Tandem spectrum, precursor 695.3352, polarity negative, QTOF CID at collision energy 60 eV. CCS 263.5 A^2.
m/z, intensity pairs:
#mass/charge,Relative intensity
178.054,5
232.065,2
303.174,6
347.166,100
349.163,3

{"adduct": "[2M-H]-", "formula": "C15H28N2O5S", "precursor_ion": "C30H55N4O10S2-", "fragments": "303.174 C14H27N2O3S-, 178.054 C6H12NO3S-", "smiles": "C(=O)(O)C(C)(C)C1CCCN(S(=O)(=O)N2CCOC(C)(C)C2)C1", "name": "2-{1-[(2,2-dimethylmorpholin-4-yl)sulfonyl]piperidin-3-yl}-2-methylpropanoic acid"}
